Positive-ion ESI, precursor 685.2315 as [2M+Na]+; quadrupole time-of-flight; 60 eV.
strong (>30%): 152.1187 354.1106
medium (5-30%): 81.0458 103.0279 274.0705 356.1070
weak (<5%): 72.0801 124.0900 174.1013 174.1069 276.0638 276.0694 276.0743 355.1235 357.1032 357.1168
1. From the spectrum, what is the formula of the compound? C16H18ClN5O
2. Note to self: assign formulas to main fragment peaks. 274.0705 C13H9N5NaO+; 152.1187 C8H14N3+; 81.0458 C4H5N2+
3. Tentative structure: CCCN(Cc1cc[nH]n1)Cc1nnc(-c2ccccc2Cl)o1
